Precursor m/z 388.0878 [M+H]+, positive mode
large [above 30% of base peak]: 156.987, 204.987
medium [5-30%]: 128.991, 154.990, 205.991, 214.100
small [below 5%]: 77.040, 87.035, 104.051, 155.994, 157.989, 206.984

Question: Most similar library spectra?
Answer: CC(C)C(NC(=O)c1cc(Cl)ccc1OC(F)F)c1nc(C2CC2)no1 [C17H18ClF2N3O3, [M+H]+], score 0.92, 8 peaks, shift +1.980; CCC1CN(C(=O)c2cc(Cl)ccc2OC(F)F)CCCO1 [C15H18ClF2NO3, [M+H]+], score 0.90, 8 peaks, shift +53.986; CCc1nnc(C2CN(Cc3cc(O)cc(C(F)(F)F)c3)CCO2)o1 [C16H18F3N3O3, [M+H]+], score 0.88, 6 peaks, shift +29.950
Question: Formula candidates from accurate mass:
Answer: C16H16ClF2N3O4 (+2.0 ppm), C12H20ClF5NO3P (+4.1 ppm), C11H14ClF4N7O2 (-7.3 ppm), C12H18ClF3N5O2P (-8.7 ppm); 163 CHNOPSFCl formulas within 10 ppm
Question: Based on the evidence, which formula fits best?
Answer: C16H16ClF2N3O4
Question: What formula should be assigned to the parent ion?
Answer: C16H17ClF2N3O4+
Question: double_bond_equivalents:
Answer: 9
Question: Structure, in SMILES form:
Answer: COC1CC(c2nc(C)no2)N(C(=O)c2cc(Cl)ccc2OC(F)F)C1
Question: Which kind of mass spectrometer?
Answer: Bruker timsTOF Pro 2
Question: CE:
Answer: 40 eV
Question: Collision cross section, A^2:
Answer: 178.8
